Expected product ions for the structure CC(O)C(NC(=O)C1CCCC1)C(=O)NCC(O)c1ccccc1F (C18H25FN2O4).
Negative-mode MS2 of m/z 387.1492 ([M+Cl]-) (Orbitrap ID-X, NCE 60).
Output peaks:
abundant [>30%]: m/z 211.1081 193.0975 152.0711 116.0500 115.0508 112.0763 87.0558
less abundant [5-30%]: m/z 183.1131 95.0296 41.9981
